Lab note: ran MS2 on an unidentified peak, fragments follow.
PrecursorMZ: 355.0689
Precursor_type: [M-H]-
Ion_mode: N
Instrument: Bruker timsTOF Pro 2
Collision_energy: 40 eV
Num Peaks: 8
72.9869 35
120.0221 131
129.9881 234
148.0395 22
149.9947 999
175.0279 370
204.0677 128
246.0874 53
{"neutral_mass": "356.0755", "precursor_ion": "C14H13F2N4O3S-", "fragments": "204.0677 C11H10NO3-; 129.9881 C3HFN3S-", "formula": "C14H14F2N4O3S", "rdbe": "9", "groups": "amide; benzene ring", "smiles": "CCOc1ccc(C(=O)NCC(=O)Nc2nnc(C(F)F)s2)cc1"}
